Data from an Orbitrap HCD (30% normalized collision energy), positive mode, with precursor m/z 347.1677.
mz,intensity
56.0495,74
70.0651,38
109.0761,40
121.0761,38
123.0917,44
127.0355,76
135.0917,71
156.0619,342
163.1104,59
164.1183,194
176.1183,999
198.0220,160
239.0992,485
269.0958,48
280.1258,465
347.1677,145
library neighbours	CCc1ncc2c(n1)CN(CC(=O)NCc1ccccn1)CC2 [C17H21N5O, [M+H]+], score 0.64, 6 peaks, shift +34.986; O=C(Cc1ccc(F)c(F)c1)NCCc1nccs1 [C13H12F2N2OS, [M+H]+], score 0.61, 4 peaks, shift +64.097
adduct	[M+H]+
formula	C18H20F2N4O
fragments	239.0992 C12H13F2N2O+; 176.1183 C10H14N3+; 156.0619 C8H8F2N+
smiles	O=C(CN1CCn2nc(C3CC3)cc2C1)NCc1cc(F)cc(F)c1
